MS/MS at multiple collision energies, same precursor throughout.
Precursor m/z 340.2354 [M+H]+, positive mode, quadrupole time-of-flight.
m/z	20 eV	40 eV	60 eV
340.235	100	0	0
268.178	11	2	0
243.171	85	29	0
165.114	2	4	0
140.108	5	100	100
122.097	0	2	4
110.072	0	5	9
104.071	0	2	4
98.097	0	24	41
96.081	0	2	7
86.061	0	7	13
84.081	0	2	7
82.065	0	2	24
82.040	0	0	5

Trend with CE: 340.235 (C16H30N5O3+) dominant early, 140.108 (C8H14NO+) dominant late.
1. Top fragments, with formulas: 268.178 C12H22N5O2+, 243.171 C12H23N2O3+, 140.108 C8H14NO+, 98.097 C6H12N+, 86.061 C4H8NO+, 82.065 C5H8N+
2. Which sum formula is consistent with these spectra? C16H29N5O3
3. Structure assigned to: 2-({4-[(1-ethyl-1H-1,2,4-triazol-5-yl)methyl]-6,6-dimethylmorpholin-2-yl}methoxy)-N,N-dimethylacetamide
4. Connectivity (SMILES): CCn1ncnc1CN1CC(COCC(=O)N(C)C)OC(C)(C)C1
